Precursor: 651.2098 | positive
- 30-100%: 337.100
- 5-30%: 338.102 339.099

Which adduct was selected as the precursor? [2M+Na]+. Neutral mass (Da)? 314.1100. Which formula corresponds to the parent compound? C14H19FN2O3S. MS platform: Bruker timsTOF Pro 2. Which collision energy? 40 eV. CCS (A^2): 235.8.
